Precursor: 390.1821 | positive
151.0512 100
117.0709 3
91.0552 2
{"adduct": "[M+H]+", "neutral_mass": "389.1739", "candidate_formulas": "C16H29ClN5O2P (+0.2 ppm), C11H26F2N7O4P (-1.0 ppm), C21H28NO4P (-2.0 ppm), C23H23N3O3 (+2.3 ppm), C15H34Cl2N3O2P (-4.5 ppm); 91 CHNOPSFCl formulas within 10 ppm", "formula": "C23H23N3O3", "fragments": "151.0512 C7H7N2O2+", "diagnostic_ions": "91.0552 = benzyl/tropylium", "smiles": "c1ccccc1C(CCc1ccccc1)NC(=O)C(=O)Nc1ccc(=O)n(C)c1", "instrument": "Bruker timsTOF Pro 2", "collision_energy": "40 eV", "ccs": "207.7"}
